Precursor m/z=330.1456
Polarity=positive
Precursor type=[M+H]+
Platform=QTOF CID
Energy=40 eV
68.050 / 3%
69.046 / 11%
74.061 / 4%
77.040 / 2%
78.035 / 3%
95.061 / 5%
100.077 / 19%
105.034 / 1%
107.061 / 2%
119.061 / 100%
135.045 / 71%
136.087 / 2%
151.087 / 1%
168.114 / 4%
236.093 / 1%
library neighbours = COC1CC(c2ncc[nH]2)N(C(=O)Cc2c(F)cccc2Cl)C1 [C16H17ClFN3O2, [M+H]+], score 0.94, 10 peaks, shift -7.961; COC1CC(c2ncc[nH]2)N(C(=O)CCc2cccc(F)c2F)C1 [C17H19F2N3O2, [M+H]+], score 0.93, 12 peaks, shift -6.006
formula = C17H19N3O4
diagnostic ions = 135.045 = methylenedioxybenzyl or methoxybenzoyl
smiles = COC1CC(c2ncc[nH]2)N(C(=O)Cc2ccc3c(c2)OCO3)C1
